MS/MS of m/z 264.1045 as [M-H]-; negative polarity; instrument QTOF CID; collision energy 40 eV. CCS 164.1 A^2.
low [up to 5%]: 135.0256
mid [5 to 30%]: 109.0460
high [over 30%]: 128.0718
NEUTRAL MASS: 265.1114
CANDIDATE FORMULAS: C14H16FNO3 (+1.3 ppm), C12H13F2N5 (-8.0 ppm), C12H16ClN5 (+8.9 ppm); 17 CHNOPSFCl formulas within 10 ppm
FORMULA: C14H16FNO3
FRAGMENTS: 128.0718 C6H10NO2-, 109.0460 C7H6F-
SMILES: CC1(C(=O)O)CCN(C(=O)Cc2ccc(F)cc2)C1
